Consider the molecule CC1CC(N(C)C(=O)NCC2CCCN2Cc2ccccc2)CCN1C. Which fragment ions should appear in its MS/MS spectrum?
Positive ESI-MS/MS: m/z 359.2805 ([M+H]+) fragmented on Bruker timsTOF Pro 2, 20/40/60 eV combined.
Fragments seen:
91.055 53
112.113 4
125.072 4
143.155 7
217.134 100
359.281 20
Collision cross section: 193.3
